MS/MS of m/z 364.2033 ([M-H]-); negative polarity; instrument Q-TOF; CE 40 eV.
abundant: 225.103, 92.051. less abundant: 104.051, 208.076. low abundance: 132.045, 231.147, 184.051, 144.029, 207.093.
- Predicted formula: C22H27N3O2
- Elucidated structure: c1(CNC(=O)c2ccccc2NC(=O)CN2CCCCCC2)ccccc1
